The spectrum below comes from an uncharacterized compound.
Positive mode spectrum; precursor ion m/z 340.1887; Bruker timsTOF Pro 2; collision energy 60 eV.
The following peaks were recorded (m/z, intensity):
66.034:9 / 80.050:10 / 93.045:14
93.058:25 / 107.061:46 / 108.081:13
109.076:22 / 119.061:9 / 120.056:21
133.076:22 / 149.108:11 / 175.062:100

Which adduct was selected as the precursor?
[M+H]+
Exact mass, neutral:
339.1808
Which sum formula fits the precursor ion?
C17H22N7O+
Determine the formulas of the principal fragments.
175.062 C8H7N4O+; 133.076 C8H9N2+; 120.056 C6H6N3+; 109.076 C6H9N2+; 108.081 C7H10N+; 107.061 C6H7N2+; 93.058 C6H7N+; 93.045 C5H5N2+
Formula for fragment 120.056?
C6H6N3+
m/z 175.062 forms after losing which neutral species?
C9H15N3
Formula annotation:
C17H21N7O
Degrees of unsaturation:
11
Functional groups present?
amide; pyrrolidine; pyrazole; pyrimidine
What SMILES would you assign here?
Cc1cc(C)n2nc(C(=O)N3CCCC3c3cn(C)nc3C)nc2n1
